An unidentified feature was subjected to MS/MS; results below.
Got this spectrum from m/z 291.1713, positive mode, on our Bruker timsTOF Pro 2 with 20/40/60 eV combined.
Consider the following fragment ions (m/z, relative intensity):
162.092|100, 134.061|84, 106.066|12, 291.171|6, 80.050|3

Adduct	[M+H]+
Neutral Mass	290.1630
Precursor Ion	C16H23N2O3+
Fragments	162.092 C10H12NO+, 134.061 C8H8NO+, 106.066 C7H8N+
Formula	C16H22N2O3
Rdbe	7
Groups	amide, pyridine
Smiles	c1(C2OCCCC2NC(=O)C2CCCOC2)ccncc1
